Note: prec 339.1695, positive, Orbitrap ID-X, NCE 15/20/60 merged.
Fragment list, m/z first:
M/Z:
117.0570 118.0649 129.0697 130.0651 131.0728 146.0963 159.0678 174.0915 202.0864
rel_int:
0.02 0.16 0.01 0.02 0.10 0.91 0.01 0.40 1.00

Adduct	[M+H]+
Formula	C20H22N2O3
Smiles	O=C(CN1C(=O)CCCc2ccccc21)NCCOc1ccccc1
